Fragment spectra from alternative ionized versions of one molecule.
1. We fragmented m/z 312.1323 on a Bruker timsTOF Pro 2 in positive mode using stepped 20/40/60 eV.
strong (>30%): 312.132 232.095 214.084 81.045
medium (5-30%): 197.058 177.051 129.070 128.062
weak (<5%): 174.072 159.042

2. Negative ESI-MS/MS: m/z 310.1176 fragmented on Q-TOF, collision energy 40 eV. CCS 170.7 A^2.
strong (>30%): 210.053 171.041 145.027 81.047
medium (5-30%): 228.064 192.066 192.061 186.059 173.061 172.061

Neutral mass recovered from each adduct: 311.1250 from 312.1323 as [M+H]+, 311.1249 from 310.1176 as [M-H]-.
Formula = C15H16F3N3O
Fragments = from the [M-H]- precursor, 173.061 C9H8F3-
Name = 1-[(1H-imidazol-4-yl)methyl]-5-[3-(trifluoromethyl)phenyl]pyrrolidin-3-ol
Smiles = OC1CC(c2cccc(C(F)(F)F)c2)N(Cc2c[nH]cn2)C1
